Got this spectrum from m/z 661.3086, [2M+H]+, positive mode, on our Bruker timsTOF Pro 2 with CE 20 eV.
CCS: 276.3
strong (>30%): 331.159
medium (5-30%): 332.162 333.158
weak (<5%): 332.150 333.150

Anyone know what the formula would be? C17H22N4OS. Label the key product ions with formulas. 331.159 C17H23N4OS+.
